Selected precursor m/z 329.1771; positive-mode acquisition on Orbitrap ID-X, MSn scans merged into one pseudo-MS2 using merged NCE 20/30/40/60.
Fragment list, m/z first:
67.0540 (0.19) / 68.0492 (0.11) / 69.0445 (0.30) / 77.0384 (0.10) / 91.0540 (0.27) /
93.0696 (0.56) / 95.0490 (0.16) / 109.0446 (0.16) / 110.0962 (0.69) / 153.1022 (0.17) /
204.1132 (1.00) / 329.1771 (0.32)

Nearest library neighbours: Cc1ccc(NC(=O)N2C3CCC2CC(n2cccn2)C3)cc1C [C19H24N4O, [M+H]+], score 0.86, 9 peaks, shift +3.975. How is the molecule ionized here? [M+H]+. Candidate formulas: C18H21FN4O (-0.4 ppm), C8H19F3N10O (+0.9 ppm), C18H29FS2 (+1.1 ppm); 19 CHNOPSFCl formulas within 5 ppm. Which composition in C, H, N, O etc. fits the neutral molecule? C18H21FN4O. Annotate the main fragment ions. 204.1132 C11H14N3O+; 110.0962 C7H12N+; 93.0696 C7H9+. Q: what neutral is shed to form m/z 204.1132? C7H8FN. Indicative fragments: 109.0446 = fluorobenzyl, 91.0540 = benzyl/tropylium, 77.0384 = phenyl. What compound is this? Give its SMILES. O=C(NCc1ccc(F)cc1)N1C2CCC1CC(n1cccn1)C2.
